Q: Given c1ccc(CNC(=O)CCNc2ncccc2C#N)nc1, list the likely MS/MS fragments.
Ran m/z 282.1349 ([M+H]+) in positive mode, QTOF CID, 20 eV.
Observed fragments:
Abundant (over 30%)	109.076 [C6H9N2+] 132.056 [C7H6N3+] 163.087 [C9H11N2O+] 174.067 [C9H8N3O+]
Less abundant (5 to 30%)	92.050 [C6H6N+] 145.076 [C9H9N2+] 282.135 [C15H16N5O+]
Low abundance (up to 5%)	120.056 [C6H6N3+] 264.125 [C15H14N5+]
CCS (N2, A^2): 164.9
